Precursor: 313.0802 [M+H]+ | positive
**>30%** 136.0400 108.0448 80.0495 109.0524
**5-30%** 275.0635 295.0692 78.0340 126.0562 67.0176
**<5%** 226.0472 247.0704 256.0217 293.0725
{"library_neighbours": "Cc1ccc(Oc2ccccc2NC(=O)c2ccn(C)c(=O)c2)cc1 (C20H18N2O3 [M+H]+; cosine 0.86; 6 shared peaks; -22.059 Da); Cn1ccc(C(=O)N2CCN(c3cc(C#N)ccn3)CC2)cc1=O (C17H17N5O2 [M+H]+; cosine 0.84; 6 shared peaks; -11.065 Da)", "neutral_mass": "312.0722", "candidate_formulas": "C9H14F6N2OS (-0.6 ppm), C14H11F3N2O3 (+2.4 ppm), C11H13ClN6O3 (-2.7 ppm), C14H14ClF5 (+8.0 ppm), C10H18Cl2N4O3 (-8.6 ppm); 73 CHNOPSFCl formulas within 10 ppm", "formula": "C14H11F3N2O3", "fragments": "295.0692 C14H10F3N2O2+; 109.0524 C6H7NO+; 108.0448 C6H6NO+; 80.0495 C5H6N+; 78.0340 C5H4N+", "groups": "amide; phenol; benzene ring; pyridine; trifluoromethyl", "smiles": "Cn1ccc(C(=O)Nc2cc(C(F)(F)F)ccc2O)cc1=O", "name": "N-[2-hydroxy-5-(trifluoromethyl)phenyl]-1-methyl-2-oxo-1,2-dihydropyridine-4-carboxamide", "instrument": "Bruker timsTOF Pro 2", "collision_energy": "40 eV", "ccs": "173.0"}
